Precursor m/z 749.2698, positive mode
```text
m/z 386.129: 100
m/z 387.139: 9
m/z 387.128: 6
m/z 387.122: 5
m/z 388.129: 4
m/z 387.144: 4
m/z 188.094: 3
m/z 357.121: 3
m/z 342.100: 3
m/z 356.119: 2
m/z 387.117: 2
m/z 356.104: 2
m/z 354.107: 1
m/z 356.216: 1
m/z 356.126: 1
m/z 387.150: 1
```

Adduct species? [2M+Na]+
Mass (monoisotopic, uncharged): 363.1394
Molecular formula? C18H19F2N3O3
Instrument: Bruker timsTOF Pro 2
Collision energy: 60 eV
Collision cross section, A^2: 272.1
